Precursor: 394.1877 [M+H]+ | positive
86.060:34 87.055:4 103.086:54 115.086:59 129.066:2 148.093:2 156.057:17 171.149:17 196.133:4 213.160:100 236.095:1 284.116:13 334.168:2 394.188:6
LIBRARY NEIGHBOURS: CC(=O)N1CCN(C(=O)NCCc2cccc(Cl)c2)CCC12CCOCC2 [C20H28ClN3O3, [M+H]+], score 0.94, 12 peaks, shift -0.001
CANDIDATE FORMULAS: C10H28FN7O6S (-0.4 ppm), C14H29ClN7O2P (-1.2 ppm), C21H31NO2S2 (+2.0 ppm), C20H28ClN3O3 (-3.8 ppm), C16H32ClN5S2 (+4.2 ppm); 41 CHNOPSFCl formulas within 5 ppm
FORMULA: C20H28ClN3O3
SMILES: CC(=O)N1CCN(C(=O)NCCc2ccc(Cl)cc2)CCC12CCOCC2
INSTRUMENT: Orbitrap ID-X
COLLISION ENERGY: NCE 20%
